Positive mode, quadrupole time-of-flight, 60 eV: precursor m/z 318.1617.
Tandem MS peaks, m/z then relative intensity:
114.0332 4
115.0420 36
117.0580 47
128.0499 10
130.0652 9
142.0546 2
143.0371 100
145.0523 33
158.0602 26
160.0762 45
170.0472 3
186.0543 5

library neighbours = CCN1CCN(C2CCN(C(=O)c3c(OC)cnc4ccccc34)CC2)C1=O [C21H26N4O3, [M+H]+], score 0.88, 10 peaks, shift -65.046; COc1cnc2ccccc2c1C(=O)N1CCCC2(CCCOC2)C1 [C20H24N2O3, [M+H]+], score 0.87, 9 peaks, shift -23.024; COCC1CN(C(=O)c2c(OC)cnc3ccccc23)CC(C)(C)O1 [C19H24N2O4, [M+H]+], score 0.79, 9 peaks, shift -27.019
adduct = [M+H]+
neutral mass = 317.1540
formula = C17H20FN3O2
fragments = 160.0762 C10H10NO+; 143.0371 C9H5NO+; 117.0580 C5H8FNO+
smiles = COc1cnc2ccccc2c1C(=O)N1CCNCC(C)(F)C1
name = 4-(6-fluoro-6-methyl-1,4-diazepane-1-carbonyl)-3-methoxyquinoline
